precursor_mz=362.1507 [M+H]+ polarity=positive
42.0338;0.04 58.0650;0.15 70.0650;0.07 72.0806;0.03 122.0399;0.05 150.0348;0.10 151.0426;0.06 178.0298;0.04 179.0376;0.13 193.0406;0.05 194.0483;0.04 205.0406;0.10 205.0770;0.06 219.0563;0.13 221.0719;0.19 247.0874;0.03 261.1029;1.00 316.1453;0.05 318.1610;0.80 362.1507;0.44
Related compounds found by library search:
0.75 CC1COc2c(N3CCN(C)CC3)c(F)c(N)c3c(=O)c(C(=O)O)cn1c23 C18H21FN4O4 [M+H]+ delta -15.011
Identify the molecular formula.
C18H20FN3O4
What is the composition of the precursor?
C18H21FN3O4+
Can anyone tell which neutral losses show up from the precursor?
CO2 (carbon dioxide) to 318.1610
Which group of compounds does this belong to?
Quinolines and derivatives / Quinoline carboxylic acids
Putative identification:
Levofloxacin
Compound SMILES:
OC(=O)c1cn2c3c(c(N4CCN(C)CC4)c(F)cc3c1=O)OCC2C
MS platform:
Orbitrap ID-X, MSn scans merged into one pseudo-MS2
Energy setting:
NCE 20/30/40/60 merged
